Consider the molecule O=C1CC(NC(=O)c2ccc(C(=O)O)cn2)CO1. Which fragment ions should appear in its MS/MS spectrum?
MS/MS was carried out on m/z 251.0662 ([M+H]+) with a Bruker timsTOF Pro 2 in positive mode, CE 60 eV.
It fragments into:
strong (>30%): 78.035 [C5H4N+] 85.030 [C4H5O2+] 94.030 [C5H4NO+] 122.025 [C6H4NO2+]
medium (5-30%): 95.013 [C5H3O2+] 103.030 [C6H3N2+] 108.045 [C6H6NO+] 136.041 [C7H6NO2+]
